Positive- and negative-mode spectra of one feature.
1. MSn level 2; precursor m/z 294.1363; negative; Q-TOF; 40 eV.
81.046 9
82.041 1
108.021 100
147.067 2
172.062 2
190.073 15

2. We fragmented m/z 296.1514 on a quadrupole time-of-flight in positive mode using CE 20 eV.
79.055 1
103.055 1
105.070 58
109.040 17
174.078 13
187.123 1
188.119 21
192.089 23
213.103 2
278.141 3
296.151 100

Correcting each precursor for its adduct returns 295.1436 from 294.1363 as [M-H]-; 295.1441 from 296.1514 as [M+H]+.
Formula: C16H17N5O
Main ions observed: from the [M-H]- precursor, 190.073 C8H8N5O-, 108.021 C4H2N3O-, 81.046 C4H5N2-
Candidate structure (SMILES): n1(CCc2ccccc2)nccc1NC(=O)c1cc(C)n[nH]1
